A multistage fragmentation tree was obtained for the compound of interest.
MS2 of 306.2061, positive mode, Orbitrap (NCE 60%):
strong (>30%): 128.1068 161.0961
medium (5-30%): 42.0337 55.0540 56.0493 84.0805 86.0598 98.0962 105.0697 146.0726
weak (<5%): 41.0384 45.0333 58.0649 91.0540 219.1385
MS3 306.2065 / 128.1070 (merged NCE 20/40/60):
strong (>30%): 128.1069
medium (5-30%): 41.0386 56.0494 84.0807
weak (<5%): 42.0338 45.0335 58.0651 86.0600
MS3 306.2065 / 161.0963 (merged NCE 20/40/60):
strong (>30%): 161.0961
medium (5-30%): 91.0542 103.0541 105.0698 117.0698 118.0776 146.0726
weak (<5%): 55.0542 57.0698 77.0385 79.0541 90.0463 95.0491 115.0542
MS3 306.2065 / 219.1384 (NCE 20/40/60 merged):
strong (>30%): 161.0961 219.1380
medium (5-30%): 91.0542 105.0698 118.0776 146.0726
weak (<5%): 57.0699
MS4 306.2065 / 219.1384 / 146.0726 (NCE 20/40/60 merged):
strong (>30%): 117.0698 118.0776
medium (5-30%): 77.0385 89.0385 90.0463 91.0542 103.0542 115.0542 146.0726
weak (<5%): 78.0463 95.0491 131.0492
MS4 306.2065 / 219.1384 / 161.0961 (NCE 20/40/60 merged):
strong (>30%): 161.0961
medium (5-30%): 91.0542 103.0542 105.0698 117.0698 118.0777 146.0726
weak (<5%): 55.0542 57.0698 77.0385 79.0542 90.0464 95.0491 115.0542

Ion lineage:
C18H28NO3+, minus C11H14O2 gives C7H14NO+
C18H28NO3+, minus C7H15NO2 gives C11H13O+
C18H28NO3+, minus C4H9NO gives C14H19O2+, minus C4H9O gives C10H10O+
C18H28NO3+, minus C4H9NO gives C14H19O2+, minus C3H6O gives C11H13O+
Adduct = [M+H]+
Formula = C18H27NO3
Name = 1-(morpholin-4-yl)propan-2-yl 4-tert-butylbenzoate
Smiles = CC(CN1CCOCC1)OC(=O)c1ccc(C(C)(C)C)cc1
